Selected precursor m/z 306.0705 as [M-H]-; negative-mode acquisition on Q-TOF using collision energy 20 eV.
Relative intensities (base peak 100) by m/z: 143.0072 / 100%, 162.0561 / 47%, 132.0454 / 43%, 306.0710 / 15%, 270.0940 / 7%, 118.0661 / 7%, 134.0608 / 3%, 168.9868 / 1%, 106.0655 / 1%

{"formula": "C16H15ClFNO2", "smiles": "Cc1ccc(CO)cc1NC(=O)Cc1ccc(F)cc1Cl"}
